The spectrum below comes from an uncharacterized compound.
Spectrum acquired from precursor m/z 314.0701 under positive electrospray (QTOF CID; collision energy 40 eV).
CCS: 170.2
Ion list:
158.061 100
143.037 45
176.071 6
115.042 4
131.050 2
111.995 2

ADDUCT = [M+H]+
FORMULA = C16H12ClN3O2
SMILES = COc1nc(C(=O)Nc2cc(Cl)ccn2)cc2ccccc12
